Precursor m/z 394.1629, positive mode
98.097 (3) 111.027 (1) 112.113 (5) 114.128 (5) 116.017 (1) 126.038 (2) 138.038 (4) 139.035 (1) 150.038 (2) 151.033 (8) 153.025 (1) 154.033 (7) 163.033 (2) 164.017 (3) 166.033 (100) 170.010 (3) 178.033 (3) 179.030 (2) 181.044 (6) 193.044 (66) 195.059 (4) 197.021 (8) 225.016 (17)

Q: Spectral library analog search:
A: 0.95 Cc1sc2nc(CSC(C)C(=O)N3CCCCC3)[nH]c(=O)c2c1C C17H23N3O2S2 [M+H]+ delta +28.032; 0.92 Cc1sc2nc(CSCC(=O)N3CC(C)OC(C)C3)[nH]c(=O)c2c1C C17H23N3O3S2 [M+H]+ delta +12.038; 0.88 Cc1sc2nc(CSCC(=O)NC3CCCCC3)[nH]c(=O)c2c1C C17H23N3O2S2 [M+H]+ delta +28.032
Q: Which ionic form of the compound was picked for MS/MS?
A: [M+H]+
Q: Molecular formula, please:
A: C19H27N3O2S2
Q: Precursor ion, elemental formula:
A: C19H28N3O2S2+
Q: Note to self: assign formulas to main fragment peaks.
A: 225.016 C9H9N2OS2+; 197.021 C8H9N2S2+; 193.044 C9H9N2OS+; 181.044 C8H9N2OS+; 151.033 C7H7N2S+; 138.038 C7H8NS+; 114.128 C7H16N+; 112.113 C7H14N+
Q: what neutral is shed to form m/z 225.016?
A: C10H19NO
Q: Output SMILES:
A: CC1CC(C)CCN1C(=O)C(C)SCc1nc2sc(C)c(C)c2c(=O)[nH]1
Q: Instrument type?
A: Bruker timsTOF Pro 2
Q: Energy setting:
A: 60 eV
Q: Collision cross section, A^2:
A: 194.8
